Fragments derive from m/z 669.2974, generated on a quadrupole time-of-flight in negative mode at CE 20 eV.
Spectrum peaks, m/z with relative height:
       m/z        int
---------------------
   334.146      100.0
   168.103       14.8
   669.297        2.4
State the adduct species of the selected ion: [2M-H]-
exact_mass_neutral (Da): 335.1533
From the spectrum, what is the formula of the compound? C18H22FNO4
Annotation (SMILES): C1(C(=O)NCC(C(=O)O)c2ccc(F)cc2)CC1C1CCOCC1
